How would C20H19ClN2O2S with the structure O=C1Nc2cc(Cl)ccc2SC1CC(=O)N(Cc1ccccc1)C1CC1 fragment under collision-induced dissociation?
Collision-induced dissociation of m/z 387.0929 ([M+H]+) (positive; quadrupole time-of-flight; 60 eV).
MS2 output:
91.0549 930
134.0064 48
142.9722 33
149.0292 24
150.0108 21
159.0138 24
169.9832 999
183.9990 69
193.9832 75
197.9779 473
221.9782 73
